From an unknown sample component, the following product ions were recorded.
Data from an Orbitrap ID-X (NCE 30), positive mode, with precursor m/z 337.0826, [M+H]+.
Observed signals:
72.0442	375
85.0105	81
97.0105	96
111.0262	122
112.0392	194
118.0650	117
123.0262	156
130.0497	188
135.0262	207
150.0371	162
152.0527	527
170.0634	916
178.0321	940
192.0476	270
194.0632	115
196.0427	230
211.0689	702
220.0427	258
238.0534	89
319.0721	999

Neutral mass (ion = [M+H]+): 337.0826 - 1.0073 = 336.0753 Da.
Of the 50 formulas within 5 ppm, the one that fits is C13H15F3N2O3S (-0.7 ppm, RDBE 6).
Fragments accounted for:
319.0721 C13H14F3N2O2S+, loss of water (H2O)
220.0427 C11H10NO2S+, loss of C2H6F3NO
211.0689 C7H10F3N2O2+, loss of C6H6OS
196.0427 C9H10NO2S+, loss of C4H6F3NO
192.0476 C10H10NOS+, loss of C3H6F3NO2
178.0321 C9H8NOS+, loss of C4H8F3NO2
170.0634 C8H12NOS+, loss of C5H4F3NO2
152.0527 C8H10NS+, loss of C5H6F3NO3
72.0442 C3H6NO+, loss of C10H10F3NO2S
The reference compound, O=C(CC(=O)N1CCOC(c2cccs2)C1)NCC(F)(F)F, has the formula C13H15F3N2O3S.
